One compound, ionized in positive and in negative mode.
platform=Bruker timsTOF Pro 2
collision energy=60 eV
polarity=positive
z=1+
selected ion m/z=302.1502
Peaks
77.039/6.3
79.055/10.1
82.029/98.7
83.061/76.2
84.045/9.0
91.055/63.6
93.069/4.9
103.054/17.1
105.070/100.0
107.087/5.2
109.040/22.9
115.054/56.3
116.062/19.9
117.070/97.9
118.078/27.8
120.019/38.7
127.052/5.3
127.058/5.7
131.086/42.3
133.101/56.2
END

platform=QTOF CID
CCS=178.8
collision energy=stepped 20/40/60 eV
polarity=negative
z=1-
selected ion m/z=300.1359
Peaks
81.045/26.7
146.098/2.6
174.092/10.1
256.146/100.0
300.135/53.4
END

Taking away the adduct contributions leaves 301.1429 from 302.1502 as [M+H]+; 301.1432 from 300.1359 as [M-H]-.
FORMULA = C16H19N3O3
FRAGMENTS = from the [M+H]+ precursor, 117.070 C9H9+; 115.054 C9H7+; 105.070 C8H9+; 91.055 C7H7+; 83.061 C4H7N2+
SMILES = Cc1cc(C)cc(C(C)NC(=O)c2c(C(=O)O)cnn2C)c1
NAME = 5-{[1-(3,5-dimethylphenyl)ethyl]carbamoyl}-1-methyl-1H-pyrazole-4-carboxylic acid
